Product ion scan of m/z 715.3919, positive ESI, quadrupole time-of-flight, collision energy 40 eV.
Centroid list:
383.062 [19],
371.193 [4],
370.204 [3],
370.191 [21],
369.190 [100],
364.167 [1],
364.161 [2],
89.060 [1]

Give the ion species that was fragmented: [2M+Na]+. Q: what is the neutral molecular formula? C18H26N4O3. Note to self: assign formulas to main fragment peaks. 369.190 C18H26N4NaO3+. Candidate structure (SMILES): Cc1cc(C(=O)NC2COCC2Oc2cnn(C)c2)c(C)n1C(C)C.
